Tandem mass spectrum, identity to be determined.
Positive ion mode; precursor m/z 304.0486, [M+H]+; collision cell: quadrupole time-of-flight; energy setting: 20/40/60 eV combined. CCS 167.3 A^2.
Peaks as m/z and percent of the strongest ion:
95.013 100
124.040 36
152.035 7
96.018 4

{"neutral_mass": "303.0411", "precursor_ion": "C14H11ClN3O3+", "fragments": "124.040 C6H6NO2+; 95.013 C5H3O2+", "formula": "C14H10ClN3O3", "rdbe": "11", "groups": "amide; benzene ring; furan; aryl chloride", "smiles": "O=C(NCc1nc(-c2ccc(Cl)cc2)no1)c1ccco1"}
